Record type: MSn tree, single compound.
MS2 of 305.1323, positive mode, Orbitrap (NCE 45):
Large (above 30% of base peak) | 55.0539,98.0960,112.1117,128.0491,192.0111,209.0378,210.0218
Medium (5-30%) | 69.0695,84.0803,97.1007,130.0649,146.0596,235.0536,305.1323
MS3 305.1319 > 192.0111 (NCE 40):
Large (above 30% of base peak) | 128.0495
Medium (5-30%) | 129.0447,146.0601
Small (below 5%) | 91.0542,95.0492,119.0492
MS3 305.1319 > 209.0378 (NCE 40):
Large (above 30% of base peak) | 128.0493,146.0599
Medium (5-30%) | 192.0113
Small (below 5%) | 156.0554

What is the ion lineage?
C16H21N2O2S+ -(C7H15N)-> C9H6NO2S+
C16H21N2O2S+ -(C7H12)-> C9H9N2O2S+
Give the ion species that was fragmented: [M+H]+. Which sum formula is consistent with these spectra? C16H20N2O2S. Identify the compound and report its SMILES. CC1CCCC(C)N1S(=O)(=O)c1cccc2cccnc12.
